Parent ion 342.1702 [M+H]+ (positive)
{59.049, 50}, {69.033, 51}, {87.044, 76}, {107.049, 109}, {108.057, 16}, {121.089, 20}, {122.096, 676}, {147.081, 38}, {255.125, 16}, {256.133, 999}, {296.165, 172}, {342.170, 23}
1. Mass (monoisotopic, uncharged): 341.1627
2. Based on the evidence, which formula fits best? C20H23NO4
3. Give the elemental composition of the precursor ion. C20H24NO4+
4. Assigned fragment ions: 296.165 C19H22NO2+, 256.133 C16H18NO2+, 122.096 C8H12N+, 107.049 C7H7O+, 87.044 C4H7O2+
5. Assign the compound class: Benzene and substituted derivatives / Phenoxyacetic acid derivatives
6. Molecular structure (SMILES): Cc1cc(C)cc(NC(=O)Cc2ccc(OC(C)(C)C(=O)O)cc2)c1
7. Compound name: Efaproxiral
8. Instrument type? Orbitrap ID-X
9. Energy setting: 30% (normalized)
